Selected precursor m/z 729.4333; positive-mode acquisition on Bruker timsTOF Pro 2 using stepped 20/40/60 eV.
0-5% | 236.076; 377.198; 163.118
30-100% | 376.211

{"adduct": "[2M+Na]+", "neutral_mass": "353.2216", "formula": "C20H27N5O", "fragments": "376.211 C20H27N5NaO+"}
